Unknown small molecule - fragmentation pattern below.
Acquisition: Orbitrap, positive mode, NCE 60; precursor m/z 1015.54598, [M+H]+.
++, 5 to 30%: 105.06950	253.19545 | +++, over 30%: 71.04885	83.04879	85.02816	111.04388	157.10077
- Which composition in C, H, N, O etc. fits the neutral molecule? C51H82O20
- What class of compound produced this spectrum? Lipids and lipid-like molecules / Steroids and steroid derivatives
- Which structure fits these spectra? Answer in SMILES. CC1CCC2(OC1)OC1CC3C4CC=C5CC(OC6OC(CO)C(OC7OC(C)C(OC8OC(C)C(O)C(O)C8O)C(O)C7O)C(O)C6OC6OC(C)C(O)C(O)C6O)CCC5(C)C4CCC3(C)C1C2C
- Substance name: Formosanin C
- Name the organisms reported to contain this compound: Paris polyphylla, Trachycarpus wagnerianus and 3 more
